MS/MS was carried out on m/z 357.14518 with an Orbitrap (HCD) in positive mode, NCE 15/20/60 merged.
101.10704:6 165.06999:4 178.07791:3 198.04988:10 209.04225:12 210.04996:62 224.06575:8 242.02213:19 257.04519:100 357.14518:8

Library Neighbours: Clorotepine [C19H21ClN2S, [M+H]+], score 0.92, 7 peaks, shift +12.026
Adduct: [M+H]+
Candidate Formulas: C20H24N2S2 (-0.5 ppm), C19H26ClFOS (+0.6 ppm), C14H23F3N2O3S (-0.7 ppm), C15H16F4N6 (+1.8 ppm), C20H16N6O (-1.8 ppm); 36 CHNOPSFCl formulas within 5 ppm
Formula: C20H24N2S2
Precursor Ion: C20H25N2S2+
Class: Organoheterocyclic compounds > Benzothiepins > Dibenzothiepins
Smiles: CSc1ccc2c(c1)C(N1CCN(C)CC1)Cc1ccccc1S2
